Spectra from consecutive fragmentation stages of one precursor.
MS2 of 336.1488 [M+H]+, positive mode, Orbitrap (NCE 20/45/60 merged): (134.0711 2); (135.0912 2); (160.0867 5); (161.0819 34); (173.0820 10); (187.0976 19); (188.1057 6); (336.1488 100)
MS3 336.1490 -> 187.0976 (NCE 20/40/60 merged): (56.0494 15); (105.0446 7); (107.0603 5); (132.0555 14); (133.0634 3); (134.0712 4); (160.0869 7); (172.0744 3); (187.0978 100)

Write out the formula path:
C15H22N5O2S+ -(C5H11NO2S)-> C10H11N4+
Predicted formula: C15H21N5O2S
Putative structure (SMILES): C(C1CN(c2ncnc3cc(C)[nH]c23)C1)N(C)S(=O)(=O)C1CC1
